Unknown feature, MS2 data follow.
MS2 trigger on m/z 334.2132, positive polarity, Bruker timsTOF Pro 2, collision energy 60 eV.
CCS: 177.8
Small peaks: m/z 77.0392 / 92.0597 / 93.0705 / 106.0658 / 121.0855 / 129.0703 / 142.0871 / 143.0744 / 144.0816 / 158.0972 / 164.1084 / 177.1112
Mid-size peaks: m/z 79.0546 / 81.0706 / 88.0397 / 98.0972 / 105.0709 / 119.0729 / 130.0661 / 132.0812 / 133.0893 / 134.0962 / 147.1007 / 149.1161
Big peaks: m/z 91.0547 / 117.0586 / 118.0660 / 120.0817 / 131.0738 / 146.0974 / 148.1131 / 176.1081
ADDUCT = [M+H]+
FORMULA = C18H27N3O3
GROUPS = alcohol; aniline nitrogen; urea; benzene ring; piperidine; morpholine
SMILES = O=C(NCc1ccccc1N1CCOCC1)N1CCCC(CO)C1
